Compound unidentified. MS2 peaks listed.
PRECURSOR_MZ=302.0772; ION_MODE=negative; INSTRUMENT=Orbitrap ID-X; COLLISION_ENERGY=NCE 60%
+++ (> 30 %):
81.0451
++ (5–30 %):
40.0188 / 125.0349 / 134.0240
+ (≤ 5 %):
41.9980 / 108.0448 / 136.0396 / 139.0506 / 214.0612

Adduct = [M-H]-
Fragments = 136.0396 C7H6NO2-; 134.0240 C7H4NO2-; 125.0349 C5H5N2O2-; 81.0451 C4H5N2-; 40.0188 C2H2N-
Diagnostic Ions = 41.9980 = cyanate
Formula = C14H13N3O5
Smiles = n1[nH]c(C)cc1C(=O)OCC(=O)Nc1ccc2c(c1)OCO2
